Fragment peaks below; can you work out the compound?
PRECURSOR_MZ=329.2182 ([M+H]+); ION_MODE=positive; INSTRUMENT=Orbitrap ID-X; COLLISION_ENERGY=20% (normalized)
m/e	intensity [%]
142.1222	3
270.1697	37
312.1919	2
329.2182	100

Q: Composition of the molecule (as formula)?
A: C15H28N4O4
Q: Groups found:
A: carboxylic acid; amide; alcohol; guanidine
Q: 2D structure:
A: CCC(CC)C(NC(C)=O)C1C(N=C(N)N)CC(C(=O)O)C1O
Q: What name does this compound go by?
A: Peramivir
